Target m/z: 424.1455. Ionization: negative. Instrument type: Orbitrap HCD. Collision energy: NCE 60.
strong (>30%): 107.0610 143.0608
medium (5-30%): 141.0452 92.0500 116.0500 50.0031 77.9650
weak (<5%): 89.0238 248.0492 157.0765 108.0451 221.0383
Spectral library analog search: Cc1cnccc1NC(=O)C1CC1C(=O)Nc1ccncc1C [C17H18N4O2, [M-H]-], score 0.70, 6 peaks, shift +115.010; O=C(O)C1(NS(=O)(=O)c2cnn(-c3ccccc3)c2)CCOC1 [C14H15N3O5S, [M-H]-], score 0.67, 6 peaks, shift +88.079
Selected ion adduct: [M-H]-
Neutral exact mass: 425.1522
Chemical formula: C21H23N5O3S
Identify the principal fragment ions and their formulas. 107.0610 C6H7N2-; 92.0500 C6H6N-; 50.0031 C3N-
Proposed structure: Cc1ccc(NC(=O)C2CCCN(S(=O)(=O)c3cnn(-c4ccccc4)c3)C2)nc1
